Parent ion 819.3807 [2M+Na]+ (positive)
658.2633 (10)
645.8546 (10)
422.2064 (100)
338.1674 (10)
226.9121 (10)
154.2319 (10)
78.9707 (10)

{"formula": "C21H26N4O4", "instrument": "Bruker timsTOF Pro 2", "collision_energy": "40 eV", "ccs": "278.0"}
